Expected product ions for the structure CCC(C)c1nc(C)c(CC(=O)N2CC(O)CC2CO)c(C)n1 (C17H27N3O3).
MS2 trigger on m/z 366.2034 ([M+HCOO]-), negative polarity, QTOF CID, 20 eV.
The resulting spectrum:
142.052 (24, C6H8NO3-), 177.139 (116, C11H17N2-), 203.119 (383, C12H15N2O-), 302.190 (44, C17H24N3O2-), 320.197 (999, C17H26N3O3-), 366.205 (76)
